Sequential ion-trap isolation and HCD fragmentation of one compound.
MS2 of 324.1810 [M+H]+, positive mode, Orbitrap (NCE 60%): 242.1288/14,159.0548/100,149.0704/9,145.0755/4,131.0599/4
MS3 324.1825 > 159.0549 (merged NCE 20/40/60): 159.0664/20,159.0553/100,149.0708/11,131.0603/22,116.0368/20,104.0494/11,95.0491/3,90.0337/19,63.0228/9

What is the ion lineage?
C18H22N5O+ -(C9H15N3)-> C9H7N2O+
Formula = C18H21N5O
Smiles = Cc1nccn1CC1CCCN1C(=O)c1ccc2c(c1)ncn2C
